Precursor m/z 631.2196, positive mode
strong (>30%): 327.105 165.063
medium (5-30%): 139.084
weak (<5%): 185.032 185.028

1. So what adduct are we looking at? [2M+Na]+
2. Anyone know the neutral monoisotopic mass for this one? 304.1147
3. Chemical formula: C12H15F3N4O2
4. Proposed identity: 2,2-dimethyl-3-({[4-(trifluoromethyl)pyridin-2-yl]carbamoyl}amino)propanamide
5. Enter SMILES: CC(C)(CNC(=O)Nc1cc(C(F)(F)F)ccn1)C(N)=O
6. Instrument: Bruker timsTOF Pro 2
7. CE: 40 eV
8. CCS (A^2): 253.1
